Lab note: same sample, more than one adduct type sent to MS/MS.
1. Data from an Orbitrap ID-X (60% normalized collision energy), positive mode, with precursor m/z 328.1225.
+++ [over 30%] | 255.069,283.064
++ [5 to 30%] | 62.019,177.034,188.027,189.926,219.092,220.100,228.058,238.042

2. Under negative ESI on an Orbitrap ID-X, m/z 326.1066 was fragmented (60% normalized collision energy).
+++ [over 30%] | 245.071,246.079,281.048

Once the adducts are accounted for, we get 327.1152 from 328.1225 as [M+H]+; 327.1139 from 326.1066 as [M-H]-.
So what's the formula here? C18H18ClN3O
Main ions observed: from the [M+H]+ precursor, 283.064 C16H12ClN2O+, 255.069 C15H12ClN2+, 238.042 C15H9ClN+, 220.100 C15H12N2+, 219.092 C15H11N2+
What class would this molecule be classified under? Organoheterocyclic compounds > Quinolines and derivatives > Aminoquinolines and derivatives
Proposed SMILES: CCNCc1cc(Nc2ccnc3cc(Cl)ccc23)ccc1O
Proposed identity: desethylamodiaquine
